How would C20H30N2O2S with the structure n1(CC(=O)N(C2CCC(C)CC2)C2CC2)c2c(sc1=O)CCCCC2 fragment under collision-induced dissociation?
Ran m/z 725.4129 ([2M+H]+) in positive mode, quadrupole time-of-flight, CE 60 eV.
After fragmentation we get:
# above 30% of base peak
182.0639,210.0588
# 5-30%
154.0695,154.1594
